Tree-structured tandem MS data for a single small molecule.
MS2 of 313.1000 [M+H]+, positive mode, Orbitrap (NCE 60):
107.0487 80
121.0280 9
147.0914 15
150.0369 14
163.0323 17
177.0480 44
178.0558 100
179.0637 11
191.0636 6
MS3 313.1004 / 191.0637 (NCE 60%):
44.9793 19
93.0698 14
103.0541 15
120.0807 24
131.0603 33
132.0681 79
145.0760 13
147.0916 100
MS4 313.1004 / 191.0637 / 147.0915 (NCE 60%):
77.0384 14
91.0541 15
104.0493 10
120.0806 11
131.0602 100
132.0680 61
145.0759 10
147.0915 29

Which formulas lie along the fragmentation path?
C17H17N2O2S+, minus C7H6O2 gives C10H11N2S+, minus CS gives C9H11N2+
Determine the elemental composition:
C17H16N2O2S
Structure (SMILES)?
Cc1cc2nc(SCC(=O)c3ccc(O)cc3)[nH]c2cc1C
